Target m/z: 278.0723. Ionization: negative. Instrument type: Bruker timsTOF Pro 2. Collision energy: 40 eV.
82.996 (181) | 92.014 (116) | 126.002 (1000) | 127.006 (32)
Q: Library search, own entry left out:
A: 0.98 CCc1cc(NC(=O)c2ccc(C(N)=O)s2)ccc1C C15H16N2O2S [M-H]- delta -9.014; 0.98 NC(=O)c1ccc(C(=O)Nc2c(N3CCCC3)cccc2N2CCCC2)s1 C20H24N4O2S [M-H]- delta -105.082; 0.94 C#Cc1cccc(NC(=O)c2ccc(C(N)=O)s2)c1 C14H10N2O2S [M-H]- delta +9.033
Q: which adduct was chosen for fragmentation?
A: [M-H]-
Q: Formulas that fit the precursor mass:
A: C11H13N5O2S (+2.1 ppm), C10H15ClFN3O3 (+3.5 ppm), C16H10FN3O (-4.3 ppm), C6H13F4N5OS (+6.7 ppm), C5H13ClF3N7O (-9.5 ppm); 29 CHNOPSFCl formulas within 10 ppm
Q: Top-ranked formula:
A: C11H13N5O2S
Q: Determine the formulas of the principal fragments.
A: 126.002 C5H4NOS-; 82.996 C4H3S-
Q: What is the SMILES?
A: CCn1ncnc1CNC(=O)c1ccc(C(N)=O)s1
Q: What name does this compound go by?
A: N2-[(1-ethyl-1H-1,2,4-triazol-5-yl)methyl]thiophene-2,5-dicarboxamide
